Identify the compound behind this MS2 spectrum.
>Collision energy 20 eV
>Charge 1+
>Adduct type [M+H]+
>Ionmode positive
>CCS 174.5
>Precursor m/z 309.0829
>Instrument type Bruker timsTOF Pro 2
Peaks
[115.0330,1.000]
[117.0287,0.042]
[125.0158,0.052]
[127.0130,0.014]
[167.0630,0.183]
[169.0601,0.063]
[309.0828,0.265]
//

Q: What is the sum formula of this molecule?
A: C15H17ClN2OS
Q: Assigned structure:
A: Cc1csc(NC(=O)C(c2ccc(Cl)cc2)C(C)C)n1
